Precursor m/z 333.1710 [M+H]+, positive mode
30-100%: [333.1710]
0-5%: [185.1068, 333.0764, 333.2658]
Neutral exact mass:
332.1637
What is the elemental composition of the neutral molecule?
C20H20N4O
Total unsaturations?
13
Functional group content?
benzene ring; piperidine; imidazole
Output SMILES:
Cc1ccc2oc(N3CCC(c4nc5ccccc5[nH]4)CC3)nc2c1
Which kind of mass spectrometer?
Orbitrap ID-X
CE:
20% (normalized)
